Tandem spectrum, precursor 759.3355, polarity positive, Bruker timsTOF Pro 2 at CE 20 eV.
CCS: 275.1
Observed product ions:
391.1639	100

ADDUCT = [2M+Na]+
NEUTRAL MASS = 368.1736
FORMULA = C21H24N2O4
FRAGMENTS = 391.1639 C21H24N2NaO4+
